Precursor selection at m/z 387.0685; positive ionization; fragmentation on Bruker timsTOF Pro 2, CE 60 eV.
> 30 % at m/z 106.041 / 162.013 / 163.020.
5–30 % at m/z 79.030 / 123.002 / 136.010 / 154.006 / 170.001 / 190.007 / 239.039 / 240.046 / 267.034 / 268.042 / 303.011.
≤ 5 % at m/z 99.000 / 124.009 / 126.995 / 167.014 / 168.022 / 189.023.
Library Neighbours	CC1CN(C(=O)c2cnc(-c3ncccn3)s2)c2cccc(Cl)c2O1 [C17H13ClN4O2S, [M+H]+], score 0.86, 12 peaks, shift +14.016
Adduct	[M+H]+
Formula	C18H15ClN4O2S
Precursor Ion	C18H16ClN4O2S+
Fragments	303.011 C13H8ClN4OS+; 267.034 C13H7N4OS+; 190.007 C8H4N3OS+; 154.006 C7H5ClNO+; 79.030 C4H3N2+
Name	8-chloro-2-ethyl-4-[2-(pyrimidin-2-yl)-1,3-thiazole-5-carbonyl]-3,4-dihydro-2H-1,4-benzoxazine
Smiles	CCC1CN(C(=O)c2cnc(-c3ncccn3)s2)c2cccc(Cl)c2O1
